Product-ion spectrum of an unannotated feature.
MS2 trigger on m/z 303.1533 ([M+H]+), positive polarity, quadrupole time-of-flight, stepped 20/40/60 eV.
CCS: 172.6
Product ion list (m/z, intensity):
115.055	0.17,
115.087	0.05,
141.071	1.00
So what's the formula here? C17H22N2OS
Output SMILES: CSCCC(N)C(=O)N(C)Cc1cccc2ccccc12
